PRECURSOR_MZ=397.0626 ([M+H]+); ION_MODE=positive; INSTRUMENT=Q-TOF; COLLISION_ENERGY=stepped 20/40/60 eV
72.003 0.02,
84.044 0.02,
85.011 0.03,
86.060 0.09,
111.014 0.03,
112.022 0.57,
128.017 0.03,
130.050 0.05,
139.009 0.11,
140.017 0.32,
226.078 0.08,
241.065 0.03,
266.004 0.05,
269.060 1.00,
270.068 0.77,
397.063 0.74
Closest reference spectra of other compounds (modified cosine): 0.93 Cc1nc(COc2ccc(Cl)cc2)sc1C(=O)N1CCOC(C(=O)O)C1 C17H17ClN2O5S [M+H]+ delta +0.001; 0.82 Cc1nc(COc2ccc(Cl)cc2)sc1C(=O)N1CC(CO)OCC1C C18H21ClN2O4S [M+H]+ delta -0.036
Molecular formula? C17H17ClN2O5S
Formula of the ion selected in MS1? C17H18ClN2O5S+
Predicted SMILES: Cc1nc(COc2ccc(Cl)cc2)sc1C(=O)N1CCOCC1C(=O)O
